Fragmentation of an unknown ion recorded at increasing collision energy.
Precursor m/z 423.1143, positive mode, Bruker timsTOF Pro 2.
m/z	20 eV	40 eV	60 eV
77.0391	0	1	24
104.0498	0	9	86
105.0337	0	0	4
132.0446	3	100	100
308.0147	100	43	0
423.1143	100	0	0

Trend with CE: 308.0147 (C14H11ClNO3S+) dominant early, 132.0446 (C8H6NO+) dominant late.
Question: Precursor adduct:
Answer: [M+H]+
Question: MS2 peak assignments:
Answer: 308.0147 C14H11ClNO3S+; 132.0446 C8H6NO+; 104.0498 C7H6N+; 77.0391 C6H5+
Question: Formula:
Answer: C20H23ClN2O4S
Question: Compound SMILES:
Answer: c1(CNS(=O)(=O)c2cccc(Cl)c2)ccc(C(=O)N2CC(C)OC(C)C2)cc1
